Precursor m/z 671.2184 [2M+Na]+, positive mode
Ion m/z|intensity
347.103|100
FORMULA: C15H20N2O4S
FRAGMENTS: 347.103 C15H20N2NaO4S+
INSTRUMENT: Bruker timsTOF Pro 2
COLLISION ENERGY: 60 eV
CCS: 238.7
